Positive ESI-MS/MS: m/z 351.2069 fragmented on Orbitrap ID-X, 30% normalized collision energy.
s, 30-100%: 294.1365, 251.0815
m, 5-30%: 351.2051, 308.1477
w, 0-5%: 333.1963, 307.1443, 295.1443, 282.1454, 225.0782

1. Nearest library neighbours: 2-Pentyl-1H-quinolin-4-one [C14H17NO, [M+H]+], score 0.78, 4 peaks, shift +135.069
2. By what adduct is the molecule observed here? [M+H]+
3. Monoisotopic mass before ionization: 350.1994
4. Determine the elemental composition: C22H26N2O2
5. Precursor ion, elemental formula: C22H27N2O2+
6. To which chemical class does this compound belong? Anthraquinones
7. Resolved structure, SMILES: c12ccccc1C(=O)c1c(NCCCC)ccc(NCCCC)c1C2=O
8. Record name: Solvent blue 35
